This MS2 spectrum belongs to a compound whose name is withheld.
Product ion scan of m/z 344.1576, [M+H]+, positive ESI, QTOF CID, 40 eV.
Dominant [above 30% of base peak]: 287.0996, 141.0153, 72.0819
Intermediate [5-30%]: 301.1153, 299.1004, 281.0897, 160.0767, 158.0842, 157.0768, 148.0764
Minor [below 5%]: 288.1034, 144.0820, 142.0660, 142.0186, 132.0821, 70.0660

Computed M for [M+H]+: 344.1576 - 1.0073 = 343.1503
Formula: C19H19F2N3O, +2.1 ppm, RDBE 11 (one of 49 candidates at 10 ppm).
Major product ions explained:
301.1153 C17H15F2N2O+, loss of C2H5N
299.1004 C17H13F2N2O+, loss of dimethylamine or ethylamine (C2H7N)
287.0996 C16H13F2N2O+, loss of C3H7N
281.0897 C17H11F2N2+, loss of C2H9NO
158.0842 C10H10N2+, loss of C9H10F2NO
141.0153 C7H3F2O+, loss of C12H17N3
72.0819 C4H10N+, loss of C15H10F2N2O
Fragment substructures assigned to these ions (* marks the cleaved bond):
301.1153 *CCn1ccc2cc(NC(=O)c3c(F)cccc3F)ccc21
299.1004 *CCn1ccc2cc(NC(=O)c3c(F)cccc3F)ccc21
287.0996 *Cn1ccc2cc(NC(=O)c3c(F)cccc3F)ccc21
158.0842 *CCn1ccc2cc(N*)ccc21
Match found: C19H19F2N3O / CN(C)CCn1ccc2cc(NC(=O)c3c(F)cccc3F)ccc21
